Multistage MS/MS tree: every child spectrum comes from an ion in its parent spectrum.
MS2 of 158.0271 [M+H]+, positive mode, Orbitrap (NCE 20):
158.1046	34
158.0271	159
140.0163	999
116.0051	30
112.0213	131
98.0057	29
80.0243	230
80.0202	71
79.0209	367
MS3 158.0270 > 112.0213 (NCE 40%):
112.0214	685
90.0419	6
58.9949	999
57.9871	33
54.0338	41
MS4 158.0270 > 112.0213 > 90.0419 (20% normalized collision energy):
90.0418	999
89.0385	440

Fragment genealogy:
C6H8NO2S+ -(CH2O2)-> C5H6NS+
Question: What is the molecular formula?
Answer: C6H7NO2S
Question: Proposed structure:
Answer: C(=O)(O)CCc1nccs1
Question: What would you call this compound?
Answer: 3-(2-Thiazolyl)propionic acid
